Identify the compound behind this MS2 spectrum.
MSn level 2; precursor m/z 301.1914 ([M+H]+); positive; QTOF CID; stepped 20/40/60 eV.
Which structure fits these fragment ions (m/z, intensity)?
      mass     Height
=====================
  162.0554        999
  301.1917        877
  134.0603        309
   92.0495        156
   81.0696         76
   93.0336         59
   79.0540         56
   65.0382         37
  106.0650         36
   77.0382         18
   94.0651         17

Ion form [M+H]+; neutral M computed as 301.1914 - 1.0073 = 300.1841.
My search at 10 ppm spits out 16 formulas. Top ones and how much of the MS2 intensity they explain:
C9H26FN6O2P +0.8 ppm, 60%
C18H24N2O2 +1.2 ppm, 93%
C11H21FN8O +6.3 ppm, 39%
Top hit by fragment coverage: C18H24N2O2 [+1.2 ppm, RDBE 8]
Assign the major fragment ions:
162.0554 C9H8NO2+, loss of C9H17N
134.0603 C8H8NO+, loss of C10H17NO
106.0650 C7H8N+, loss of C11H17NO2
93.0336 C6H5O+, loss of C12H20N2O
92.0495 C6H6N+, loss of C12H19NO2
81.0696 C6H9+, loss of C12H16N2O2
79.0540 C6H7+, loss of C12H18N2O2
65.0382 C5H5+, loss of C13H20N2O2
Here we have N-[3-(decahydroquinoline-1-carbonyl)phenyl]acetamide, C18H24N2O2, whose SMILES is c1(NC(C)=O)cccc(C(=O)N2CCCC3CCCCC32)c1.
